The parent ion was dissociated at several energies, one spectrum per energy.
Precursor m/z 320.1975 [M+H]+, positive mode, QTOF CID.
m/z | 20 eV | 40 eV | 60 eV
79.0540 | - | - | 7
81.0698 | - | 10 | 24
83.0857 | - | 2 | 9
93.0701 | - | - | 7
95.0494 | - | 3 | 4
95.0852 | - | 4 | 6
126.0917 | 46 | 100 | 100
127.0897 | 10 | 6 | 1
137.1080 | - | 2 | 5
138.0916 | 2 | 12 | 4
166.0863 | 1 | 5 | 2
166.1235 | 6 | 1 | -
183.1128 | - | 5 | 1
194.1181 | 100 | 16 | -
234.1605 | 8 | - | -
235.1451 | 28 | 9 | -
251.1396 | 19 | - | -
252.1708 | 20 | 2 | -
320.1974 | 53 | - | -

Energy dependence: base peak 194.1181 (C11H16NO2+) at low CE -> 126.0917 (C7H12NO+) at high CE.
formula	C17H25N3O3
smiles	O=C(NC1CCC(C(=O)N2CC(=O)N(C3CC3)C2)CC1)C1CC1
